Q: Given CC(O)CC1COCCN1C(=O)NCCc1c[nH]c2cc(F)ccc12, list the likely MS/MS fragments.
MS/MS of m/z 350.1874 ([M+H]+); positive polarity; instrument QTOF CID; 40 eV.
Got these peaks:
(205.0773, 4) (C11H10FN2O+) | (162.0722, 53) (C10H9FN+) | (146.1186, 49) (C7H16NO2+) | (130.0508, 21) | (128.1080, 21) (C7H14NO+) | (104.0715, 13) | (98.0970, 5) (C6H12N+) | (86.0605, 100) (C4H8NO+) | (72.0443, 2) (C3H6NO+)
